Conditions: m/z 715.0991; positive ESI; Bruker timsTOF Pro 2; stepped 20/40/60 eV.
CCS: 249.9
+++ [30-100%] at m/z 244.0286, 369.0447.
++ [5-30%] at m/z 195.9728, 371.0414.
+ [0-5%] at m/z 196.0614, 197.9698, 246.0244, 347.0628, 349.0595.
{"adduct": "[2M+Na]+", "formula": "C17H15ClN2O2S"}
